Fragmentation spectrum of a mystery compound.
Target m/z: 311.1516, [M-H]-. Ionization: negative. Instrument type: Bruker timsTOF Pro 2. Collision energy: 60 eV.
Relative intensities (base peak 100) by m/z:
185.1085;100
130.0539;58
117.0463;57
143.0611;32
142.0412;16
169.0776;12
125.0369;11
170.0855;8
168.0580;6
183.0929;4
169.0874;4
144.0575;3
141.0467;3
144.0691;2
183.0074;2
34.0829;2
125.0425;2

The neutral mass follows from [M-H]- as 311.1516 + 1.0073 = 312.1589 Da.
10 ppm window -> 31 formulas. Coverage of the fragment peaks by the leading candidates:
C17H20N4O2 +0.8 ppm, 99%
C10H17FN10O +5.7 ppm, 93%
C13H16N10 +9.4 ppm, 93%
Peak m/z 125.0369 is consistent with C5H5N2O2-, a subformula of C17H20N4O2 but not of C13H16N10.
Selected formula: C17H20N4O2 (error +0.8 ppm, RDBE 10).
Going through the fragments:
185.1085 C12H13N2-, loss of C5H6N2O2
143.0611 C9H7N2-, loss of C8H12N2O2
142.0412 C8H4N3-, loss of C9H15NO2
130.0539 C8H6N2-, loss of C9H13N2O2
117.0463 C7H5N2-, loss of C10H14N2O2
Portions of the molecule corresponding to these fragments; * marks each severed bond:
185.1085 *C(CC(C)C)c1nc2ccccc2[nH]1
143.0611 *CC(*)c1nc2ccccc2[nH]1
142.0412 *NC(*)c1nc2ccccc2[nH]1
130.0539 *C(*)c1nc2ccccc2[nH]1
The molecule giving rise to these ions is [nH]1c(C(CC(C)C)NC(=O)c2cc(C)no2)nc2ccccc12 (C17H20N4O2).
